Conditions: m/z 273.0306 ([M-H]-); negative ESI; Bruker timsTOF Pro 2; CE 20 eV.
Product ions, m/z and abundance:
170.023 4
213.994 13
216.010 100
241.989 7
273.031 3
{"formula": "C11H9F3N2OS", "groups": "amide; nitrile; thioether; benzene ring; trifluoromethyl", "smiles": "O=C(CSc1ccc(C#N)c(C(F)(F)F)c1)NC", "name": "2-{[4-cyano-3-(trifluoromethyl)phenyl]sulfanyl}-N-methylacetamide"}
